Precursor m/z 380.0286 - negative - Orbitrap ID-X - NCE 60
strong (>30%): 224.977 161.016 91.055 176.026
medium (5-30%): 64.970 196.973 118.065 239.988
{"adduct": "[M+Cl]-", "formula": "C18H16ClNO2S", "smiles": "O=S(=O)(NCCc1ccccc1)c1ccc(Cl)c2ccccc12"}
